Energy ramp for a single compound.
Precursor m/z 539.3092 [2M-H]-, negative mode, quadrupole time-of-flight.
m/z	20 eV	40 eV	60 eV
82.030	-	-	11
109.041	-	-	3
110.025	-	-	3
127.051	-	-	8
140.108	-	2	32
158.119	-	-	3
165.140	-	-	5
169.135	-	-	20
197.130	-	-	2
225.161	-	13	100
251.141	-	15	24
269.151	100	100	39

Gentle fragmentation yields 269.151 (C13H21N2O4-) as the main ion, while stronger fragmentation makes 225.161 (C12H21N2O2-) the main ion.
Proposed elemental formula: C13H22N2O4. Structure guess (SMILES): CC(C)CC(CNC(=O)C1CCC(=O)N1)CC(=O)O.
